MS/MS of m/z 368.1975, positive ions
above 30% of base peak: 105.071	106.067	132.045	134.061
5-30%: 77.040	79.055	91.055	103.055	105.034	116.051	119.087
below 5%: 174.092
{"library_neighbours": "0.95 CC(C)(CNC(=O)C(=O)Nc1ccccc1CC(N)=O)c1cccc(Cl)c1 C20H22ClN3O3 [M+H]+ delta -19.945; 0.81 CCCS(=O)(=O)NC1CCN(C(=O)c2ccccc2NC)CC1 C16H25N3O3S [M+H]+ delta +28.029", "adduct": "[M+H]+", "formula": "C21H25N3O3", "fragments": "134.061 C8H8NO+; 132.045 C8H6NO+; 116.051 C8H6N+; 106.067 C7H8N+; 105.034 C7H5O+; 91.055 C7H7+; 79.055 C6H7+; 77.040 C6H5+", "rdbe": "11", "groups": "amide, benzene ring", "smiles": "Cc1cccc(C(C)(C)CNC(=O)C(=O)Nc2ccccc2CC(N)=O)c1", "instrument": "Bruker timsTOF Pro 2", "collision_energy": "60 eV", "ccs": "194.1"}
